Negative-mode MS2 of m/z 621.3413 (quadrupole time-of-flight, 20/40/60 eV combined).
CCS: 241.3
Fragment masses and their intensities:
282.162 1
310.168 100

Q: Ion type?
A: [2M-H]-
Q: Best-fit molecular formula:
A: C17H21N5O
Q: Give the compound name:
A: 5-[1-(1-phenylcyclopentanecarbonyl)pyrrolidin-3-yl]-2H-1,2,3,4-tetrazole
Q: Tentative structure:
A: O=C(N1CCC(c2nn[nH]n2)C1)C1(c2ccccc2)CCCC1
